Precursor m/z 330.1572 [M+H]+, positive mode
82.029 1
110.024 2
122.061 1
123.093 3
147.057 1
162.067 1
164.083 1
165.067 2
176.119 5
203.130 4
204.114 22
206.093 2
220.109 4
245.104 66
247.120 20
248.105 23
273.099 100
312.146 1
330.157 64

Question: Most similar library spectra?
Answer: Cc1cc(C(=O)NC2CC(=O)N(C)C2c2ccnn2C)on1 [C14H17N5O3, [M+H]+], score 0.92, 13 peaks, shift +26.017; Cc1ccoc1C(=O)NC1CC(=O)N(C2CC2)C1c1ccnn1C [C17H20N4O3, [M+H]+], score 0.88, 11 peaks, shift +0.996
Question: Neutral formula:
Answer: C16H19N5O3
Question: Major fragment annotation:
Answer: 273.099 C13H13N4O3+; 248.105 C12H14N3O3+; 247.120 C12H15N4O2+; 245.104 C12H13N4O2+; 220.109 C11H14N3O2+; 204.114 C11H14N3O+; 203.130 C11H15N4+; 176.119 C10H14N3+
Question: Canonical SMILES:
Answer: Cc1cc(C(=O)NC2CC(=O)N(C3CC3)C2c2ccnn2C)on1
Question: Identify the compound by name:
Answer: N-[(2R,3R)-1-cyclopropyl-2-(1-methyl-1H-pyrazol-5-yl)-5-oxopyrrolidin-3-yl]-3-methyl-1,2-oxazole-5-carboxamide
Question: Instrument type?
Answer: Bruker timsTOF Pro 2
Question: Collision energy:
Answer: 20 eV
Question: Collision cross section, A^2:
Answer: 183.5
